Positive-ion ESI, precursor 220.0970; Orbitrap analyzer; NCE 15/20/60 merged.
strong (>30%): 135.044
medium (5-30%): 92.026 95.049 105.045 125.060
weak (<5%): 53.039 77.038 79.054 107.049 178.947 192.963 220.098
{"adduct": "[M+H]+", "candidate_formulas": "C12H13NO3 (+0.8 ppm), C10H15F2NS (+1.8 ppm), C9H14FNO4 (-4.4 ppm), C7H14ClN5O (+4.7 ppm)", "formula": "C12H13NO3", "precursor_ion": "C12H14NO3+", "fragments": "135.044 C8H7O2+; 95.049 C6H7O+; 92.026 C6H4O+; 79.054 C6H7+; 77.038 C6H5+", "class": "Benzoic acids and derivatives", "smiles": "COc1ccc(C(=O)N2CCCC2=O)cc1", "name": "aniracetam"}
